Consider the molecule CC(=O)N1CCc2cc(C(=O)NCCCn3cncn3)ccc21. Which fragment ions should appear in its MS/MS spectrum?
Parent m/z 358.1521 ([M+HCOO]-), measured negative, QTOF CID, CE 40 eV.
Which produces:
```text
  68.0253|100%
  147.0555|6%
  183.0124|9%
  312.1441|19%
```
CCS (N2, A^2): 189.4
